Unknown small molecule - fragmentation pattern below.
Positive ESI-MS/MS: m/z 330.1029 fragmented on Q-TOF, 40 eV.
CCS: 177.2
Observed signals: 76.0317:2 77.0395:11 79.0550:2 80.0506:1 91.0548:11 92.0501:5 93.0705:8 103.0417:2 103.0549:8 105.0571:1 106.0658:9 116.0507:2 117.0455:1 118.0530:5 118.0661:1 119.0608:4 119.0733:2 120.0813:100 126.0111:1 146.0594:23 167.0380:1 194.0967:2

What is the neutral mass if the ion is [M+H]+? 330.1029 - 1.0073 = 329.0956 Da.
Taking C15H15N5O2S from the 64 candidates at 10 ppm (+3.0 ppm error, RDBE 11).
Assign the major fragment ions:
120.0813 C8H10N+, loss of C7H6N4O2S
106.0658 C7H8N+, loss of C8H8N4O2S
103.0549 C8H7+, loss of C7H9N5O2S
93.0705 C7H9+, loss of C8H7N5O2S
91.0548 C7H7+, loss of C8H9N5O2S
77.0395 C6H5+, loss of C9H11N5O2S; phenyl
The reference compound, Cc1cccc(C)c1NS(=O)(=O)c1cccc(-n2cnnn2)c1, has the formula C15H15N5O2S.
